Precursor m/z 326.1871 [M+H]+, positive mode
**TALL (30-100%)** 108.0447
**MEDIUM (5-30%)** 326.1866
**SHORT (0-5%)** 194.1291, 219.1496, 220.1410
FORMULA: C19H23N3O2
SMILES: Cc1[nH]ccc1C(=O)NC1CCN(C(=O)CCc2ccccc2)C1
INSTRUMENT: Bruker timsTOF Pro 2
COLLISION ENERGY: 20 eV
CCS: 177.6
